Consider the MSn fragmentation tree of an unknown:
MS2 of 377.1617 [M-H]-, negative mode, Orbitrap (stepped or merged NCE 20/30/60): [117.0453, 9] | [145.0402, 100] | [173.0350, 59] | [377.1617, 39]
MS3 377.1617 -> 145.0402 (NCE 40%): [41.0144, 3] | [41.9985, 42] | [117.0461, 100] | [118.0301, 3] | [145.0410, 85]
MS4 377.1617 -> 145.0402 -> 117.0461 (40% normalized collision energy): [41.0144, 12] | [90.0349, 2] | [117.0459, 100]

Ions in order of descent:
C21H21N4O3- -(C13H16N2O2)-> C8H5N2O- -(CO)-> C7H5N2-
Formula	C21H22N4O3
Smiles	O=C(Cn1c(=O)[nH]c2ccccc21)N1CCCN(C(=O)c2ccccc2)CC1
